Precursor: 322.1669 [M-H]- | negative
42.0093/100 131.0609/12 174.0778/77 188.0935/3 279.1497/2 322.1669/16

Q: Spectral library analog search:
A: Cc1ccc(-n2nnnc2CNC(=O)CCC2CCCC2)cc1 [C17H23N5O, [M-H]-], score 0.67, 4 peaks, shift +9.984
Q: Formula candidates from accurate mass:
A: C18H29NS2 (+0.1 ppm), C10H25N7O3S (+0.7 ppm), C18H21N5O (-1.3 ppm), C15H27F2NO2S (+3.5 ppm); 11 CHNOPSFCl formulas within 5 ppm
Q: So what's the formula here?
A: C18H21N5O
Q: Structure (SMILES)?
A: Cc1ccc(-n2nnnc2NCC(O)c2cc(C)cc(C)c2)cc1
Q: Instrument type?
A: Orbitrap ID-X
Q: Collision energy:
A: stepped or merged NCE 20/30/60
